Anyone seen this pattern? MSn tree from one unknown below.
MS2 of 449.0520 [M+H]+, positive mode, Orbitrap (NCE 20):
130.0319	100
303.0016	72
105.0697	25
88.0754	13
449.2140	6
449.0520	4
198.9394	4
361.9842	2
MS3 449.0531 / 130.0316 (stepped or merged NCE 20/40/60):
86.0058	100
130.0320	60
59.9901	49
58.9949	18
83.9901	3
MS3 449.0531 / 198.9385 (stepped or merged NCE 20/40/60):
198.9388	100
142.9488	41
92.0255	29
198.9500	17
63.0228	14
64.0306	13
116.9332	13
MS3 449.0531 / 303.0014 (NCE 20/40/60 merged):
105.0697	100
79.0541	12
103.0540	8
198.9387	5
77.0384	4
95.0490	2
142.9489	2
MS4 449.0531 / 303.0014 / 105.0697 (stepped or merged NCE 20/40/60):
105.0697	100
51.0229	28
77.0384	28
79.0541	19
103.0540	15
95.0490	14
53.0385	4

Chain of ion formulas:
C20H22BrN2O3S+, minus C15H14BrNO2 gives C5H8NOS+
C20H22BrN2O3S+, minus C13H18N2OS gives C7H4BrO2+
C20H22BrN2O3S+, minus C5H10N2OS gives C15H12BrO2+, minus C7H3BrO2 gives C8H9+
Predicted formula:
C20H21BrN2O3S
Putative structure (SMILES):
O=C(NC(=S)N1CCOCC1)c1ccc(OCCc2ccccc2)c(Br)c1
What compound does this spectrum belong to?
3-bromo-N-(4-morpholinylcarbothioyl)-4-(2-phenylethoxy)benzamide
